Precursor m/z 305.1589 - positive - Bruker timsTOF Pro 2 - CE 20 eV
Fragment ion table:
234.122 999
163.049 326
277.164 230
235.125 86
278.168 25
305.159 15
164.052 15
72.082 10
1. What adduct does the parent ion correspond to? [M+H]+
2. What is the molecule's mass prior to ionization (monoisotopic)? 304.1511
3. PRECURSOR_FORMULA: C13H20F3N4O+
4. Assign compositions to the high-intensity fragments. 277.164 C12H20F3N4+; 234.122 C10H15F3N3+; 163.049 C6H6F3N2+
5. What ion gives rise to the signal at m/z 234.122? C10H15F3N3+
6. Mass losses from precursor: CO (carbon monoxide) to 277.164
7. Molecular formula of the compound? C13H19F3N4O
8. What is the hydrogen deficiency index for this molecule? 5
9. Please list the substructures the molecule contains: lactam; tertiary amine; pyrazole; trifluoromethyl
10. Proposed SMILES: CCC1C(=O)NCCCN1Cc1cc(C(F)(F)F)nn1C
11. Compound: (3S)-3-ethyl-4-{[1-methyl-3-(trifluoromethyl)-1H-pyrazol-5-yl]methyl}-1,4-diazepan-2-one
